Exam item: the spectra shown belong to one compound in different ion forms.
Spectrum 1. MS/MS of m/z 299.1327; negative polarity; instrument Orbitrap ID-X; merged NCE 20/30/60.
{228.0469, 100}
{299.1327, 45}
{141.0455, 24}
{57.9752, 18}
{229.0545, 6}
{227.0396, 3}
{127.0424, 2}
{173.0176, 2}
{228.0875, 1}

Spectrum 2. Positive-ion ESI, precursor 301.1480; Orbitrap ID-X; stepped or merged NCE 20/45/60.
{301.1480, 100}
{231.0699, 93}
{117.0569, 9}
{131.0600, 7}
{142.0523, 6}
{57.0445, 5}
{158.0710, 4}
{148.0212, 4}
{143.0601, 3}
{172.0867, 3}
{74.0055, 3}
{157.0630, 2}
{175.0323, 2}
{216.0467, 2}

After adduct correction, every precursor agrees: 300.1400 from 299.1327 as [M-H]-, 300.1407 from 301.1480 as [M+H]+.
1. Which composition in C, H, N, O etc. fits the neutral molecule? C16H20N4S
2. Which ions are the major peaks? from the [M+H]+ precursor, 231.0699 C11H11N4S+; 117.0569 C8H7N+
3. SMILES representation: n1(C)c(SCCC(C)C)nnc1-c1c[nH]c2ccccc12
